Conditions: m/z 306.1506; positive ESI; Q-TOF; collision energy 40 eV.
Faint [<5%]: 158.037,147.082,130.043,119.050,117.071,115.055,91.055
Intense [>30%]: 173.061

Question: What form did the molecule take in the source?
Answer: [M+H]+
Question: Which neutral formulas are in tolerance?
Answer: C17H20FNO3 (+2.0 ppm), C15H22F3NS (+2.7 ppm), C17H23NO2S (-5.3 ppm); 27 CHNOPSFCl formulas within 10 ppm
Question: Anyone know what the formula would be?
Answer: C17H20FNO3
Question: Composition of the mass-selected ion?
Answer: C17H21FNO3+
Question: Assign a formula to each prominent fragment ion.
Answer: 115.055 C6H8FO+
Question: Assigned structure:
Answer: CCc1ccc2occ(C(=O)NC3(CF)CCOCC3)c2c1
